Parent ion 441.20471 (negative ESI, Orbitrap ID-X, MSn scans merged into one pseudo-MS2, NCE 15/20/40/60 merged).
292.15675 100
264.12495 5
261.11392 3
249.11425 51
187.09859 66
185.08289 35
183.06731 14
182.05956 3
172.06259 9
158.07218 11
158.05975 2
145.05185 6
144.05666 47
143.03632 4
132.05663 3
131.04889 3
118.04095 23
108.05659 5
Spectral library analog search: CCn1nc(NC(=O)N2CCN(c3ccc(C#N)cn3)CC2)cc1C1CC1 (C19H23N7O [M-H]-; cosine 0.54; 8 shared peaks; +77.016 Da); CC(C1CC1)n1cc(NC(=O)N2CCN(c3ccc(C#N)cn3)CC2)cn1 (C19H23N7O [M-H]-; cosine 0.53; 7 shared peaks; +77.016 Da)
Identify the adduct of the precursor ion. [M-H]-
Best-fit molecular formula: C25H26N6O2
What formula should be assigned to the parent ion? C25H25N6O2-
Product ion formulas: 292.15675 C17H18N5-, 249.11425 C15H13N4-, 187.09859 C10H11N4-, 185.08289 C10H9N4-, 144.05666 C8H6N3-
Going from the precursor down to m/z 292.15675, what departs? C8H7NO2
Any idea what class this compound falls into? Benzenoids / Benzene and substituted derivatives
Structure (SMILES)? COc1ccc(NC(=O)N2CCC3(C2)Nc2cccnc2N=C3NCc2ccccc2)cc1
